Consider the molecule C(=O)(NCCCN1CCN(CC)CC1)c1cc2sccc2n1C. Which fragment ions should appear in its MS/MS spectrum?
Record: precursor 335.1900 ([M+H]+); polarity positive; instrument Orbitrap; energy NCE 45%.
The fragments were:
{"ions": {"97.0105": 4, "98.0962": [8, "C6H12N+"], "127.0864": [3, "C6H11N2O+"], "138.0369": [4, "C7H8NS+"], "164.0162": [100, "C8H6NOS+"], "172.0866": 11, "198.1598": [29, "C10H20N3O+"], "221.0742": [66, "C11H13N2OS+"], "335.1873": 4}}
